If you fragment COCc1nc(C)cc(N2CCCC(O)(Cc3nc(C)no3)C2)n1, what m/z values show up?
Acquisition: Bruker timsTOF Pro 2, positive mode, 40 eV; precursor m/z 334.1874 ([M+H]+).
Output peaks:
big peaks, > 30 %:
236.140 [C12H18N3O2+]
mid-size peaks, 5–30 %:
98.060 [C5H8NO+]	107.061 [C6H7N2+]	201.126	204.114 [C11H14N3O+]	232.145 [C13H18N3O+]	260.140
small peaks, ≤ 5 %:
200.118 [C12H14N3+]
